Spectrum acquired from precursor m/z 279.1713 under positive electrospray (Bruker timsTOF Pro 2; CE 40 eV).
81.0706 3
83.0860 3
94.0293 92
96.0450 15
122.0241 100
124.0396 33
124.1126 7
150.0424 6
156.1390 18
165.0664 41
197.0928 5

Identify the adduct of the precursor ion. [M+H]+
Neutral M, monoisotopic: 278.1630
Top-ranked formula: C15H22N2O3
Which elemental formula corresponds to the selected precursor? C15H23N2O3+
Assigned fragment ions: 165.0664 C8H9N2O2+; 122.0241 C6H4NO2+; 94.0293 C5H4NO+
Propose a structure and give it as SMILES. COCCN(C(=O)c1cncc(O)c1)C1CCC(C)C1
